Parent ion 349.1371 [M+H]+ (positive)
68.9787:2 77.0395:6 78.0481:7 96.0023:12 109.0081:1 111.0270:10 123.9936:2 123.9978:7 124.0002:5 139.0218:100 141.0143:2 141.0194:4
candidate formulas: C11H25ClN2O8 (-0.3 ppm), C18H21FN2O2S (-2.7 ppm), C16H26FO3PS (-7.5 ppm), C11H24O12 (+8.8 ppm); 86 CHNOPSFCl formulas within 10 ppm
formula: C18H21FN2O2S
fragments: 123.9978 C6H4OS+; 96.0023 C5H4S+
smiles: CCc1ccc(C(=O)N(CC)CC(=O)NCc2ccc(F)cc2)s1
instrument: Bruker timsTOF Pro 2
collision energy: 60 eV
ccs: 188.2
